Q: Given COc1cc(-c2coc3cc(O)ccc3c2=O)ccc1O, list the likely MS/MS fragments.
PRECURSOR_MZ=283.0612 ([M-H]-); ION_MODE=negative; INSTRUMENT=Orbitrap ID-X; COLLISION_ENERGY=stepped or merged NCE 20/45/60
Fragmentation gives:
Big peaks (above 30% of base peak): 268.0370 [C15H8O5-], 283.0618 | Mid-size peaks (5-30%): 135.0082, 148.0159, 184.0522, 211.0393, 239.0343 [C14H7O4-], 240.0420 [C14H8O4-]
